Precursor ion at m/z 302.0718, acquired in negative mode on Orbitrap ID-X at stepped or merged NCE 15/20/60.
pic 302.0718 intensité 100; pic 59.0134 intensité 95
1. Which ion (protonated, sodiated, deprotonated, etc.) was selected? [M-H]-
2. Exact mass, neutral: 303.0793
3. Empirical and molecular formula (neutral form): C14H19Cl2NO2
4. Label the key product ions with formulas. 59.0134 C2H3O2-
5. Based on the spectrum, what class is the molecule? Nitrogen mustard compounds
6. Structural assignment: O=C(O)CCCc1ccc(N(CCCl)CCCl)cc1
7. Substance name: chlorambucil
